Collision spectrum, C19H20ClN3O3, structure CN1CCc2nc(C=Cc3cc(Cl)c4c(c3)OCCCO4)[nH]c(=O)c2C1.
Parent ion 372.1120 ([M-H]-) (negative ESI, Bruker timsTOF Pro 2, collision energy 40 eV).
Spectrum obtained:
(170.083, 9); (265.088, 8); (268.062, 8) [C15H11ClN3-]; (299.059, 100) [C16H12ClN2O2-]; (308.091, 11); (308.103, 26) [C17H14N3O3-];
(308.108, 8); (321.119, 11); (329.069, 96) [C17H14ClN2O3-]; (342.100, 57) [C18H17ClN3O2-]; (342.108, 27); (372.110, 87) [C19H19ClN3O3-]
